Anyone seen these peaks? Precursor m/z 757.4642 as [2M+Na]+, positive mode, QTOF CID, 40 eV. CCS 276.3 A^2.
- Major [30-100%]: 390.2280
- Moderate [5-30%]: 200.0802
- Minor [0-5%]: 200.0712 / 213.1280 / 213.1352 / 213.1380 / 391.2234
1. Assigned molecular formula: C21H29N5O
2. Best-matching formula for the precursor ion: C42H58N10NaO2+
3. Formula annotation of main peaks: 200.0802 C9H11N3NaO+
4. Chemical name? 3-({5H,6H,7H,8H-imidazo[1,2-a]pyridin-2-yl}methyl)-1-{[2-(piperidin-1-yl)phenyl]methyl}urea
5. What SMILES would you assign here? C1CCn2cc(CNC(=O)NCc3ccccc3N3CCCCC3)nc2C1
